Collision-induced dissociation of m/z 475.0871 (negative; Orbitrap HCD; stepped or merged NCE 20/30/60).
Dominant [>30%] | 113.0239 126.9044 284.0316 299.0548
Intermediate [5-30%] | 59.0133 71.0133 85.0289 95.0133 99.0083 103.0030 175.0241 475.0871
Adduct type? [M-H]-. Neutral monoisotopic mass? 476.0955. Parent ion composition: C22H19O12-. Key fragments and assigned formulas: 299.0548 C16H11O6-; 284.0316 C15H8O6-; 113.0239 C5H5O3-. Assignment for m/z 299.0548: C16H11O6-. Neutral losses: C6H8O6 (an anhydro-hexuronic acid) to 299.0548. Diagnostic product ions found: 175.0241 = glucuronate minus water; 113.0239 = hexuronic-acid or hexose ring fragment; 59.0133 = acetate or sugar cross-ring ion. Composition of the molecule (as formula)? C22H20O12. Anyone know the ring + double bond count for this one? 13. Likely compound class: Phenylpropanoids and polyketides > Flavonoids > Flavonoid glycosides. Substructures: carboxylic acid; phenol; alcohol; methoxy; glycoside; benzene ring. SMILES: COc1ccc(-c2cc(=O)c3c(O)cc(OC4OC(C(=O)O)C(O)C(O)C4O)cc3o2)cc1O. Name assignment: DiosMetin 7-O-beta-D-Glucuronide.
